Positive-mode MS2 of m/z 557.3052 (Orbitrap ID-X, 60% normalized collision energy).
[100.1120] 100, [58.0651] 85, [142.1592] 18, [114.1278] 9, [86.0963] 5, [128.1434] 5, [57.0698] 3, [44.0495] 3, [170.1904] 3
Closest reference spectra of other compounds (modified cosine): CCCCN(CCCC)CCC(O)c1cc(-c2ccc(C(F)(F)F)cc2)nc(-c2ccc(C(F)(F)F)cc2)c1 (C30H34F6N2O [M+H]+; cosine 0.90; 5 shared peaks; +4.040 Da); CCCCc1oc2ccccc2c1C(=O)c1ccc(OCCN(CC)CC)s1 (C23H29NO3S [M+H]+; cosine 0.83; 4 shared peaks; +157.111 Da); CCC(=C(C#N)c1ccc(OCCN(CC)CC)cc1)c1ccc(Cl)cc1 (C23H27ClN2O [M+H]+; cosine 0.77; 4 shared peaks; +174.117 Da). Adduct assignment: [M+H]+. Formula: C31H44N2O5S. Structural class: Organic oxygen compounds > Organooxygen compounds > Carbonyl compounds. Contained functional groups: ketone, tertiary amine, aniline nitrogen, sulfonamide, benzene ring, furan. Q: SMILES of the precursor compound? CCCCc1oc2ccc(NS(C)(=O)=O)cc2c1C(=O)c1ccc(OCCCN(CCCC)CCCC)cc1. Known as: Dronedarone.
